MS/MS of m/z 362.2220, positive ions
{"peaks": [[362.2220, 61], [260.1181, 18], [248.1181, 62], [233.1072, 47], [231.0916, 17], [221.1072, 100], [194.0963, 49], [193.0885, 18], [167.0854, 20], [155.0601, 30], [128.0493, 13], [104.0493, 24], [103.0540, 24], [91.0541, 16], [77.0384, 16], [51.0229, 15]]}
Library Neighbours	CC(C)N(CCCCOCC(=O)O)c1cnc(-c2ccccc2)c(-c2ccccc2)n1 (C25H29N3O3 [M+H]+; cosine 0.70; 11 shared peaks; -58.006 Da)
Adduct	[M+H]+
Neutral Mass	361.2154
Formula	C23H27N3O
Fragments	260.1181 C17H14N3+, 248.1181 C16H14N3+, 233.1072 C16H13N2+, 231.0916 C16H11N2+, 221.1072 C15H13N2+, 155.0601 C10H7N2+, 77.0384 C6H5+, 51.0229 C4H3+
Diagnostic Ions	77.0384 = phenyl
Groups	alcohol, benzene ring
Smiles	CC(C)N(CCCCO)c1cnc(-c2ccccc2)c(-c2ccccc2)n1
Instrument	Orbitrap ID-X, MSn scans merged into one pseudo-MS2
Collision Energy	NCE 20/40/45/60 merged
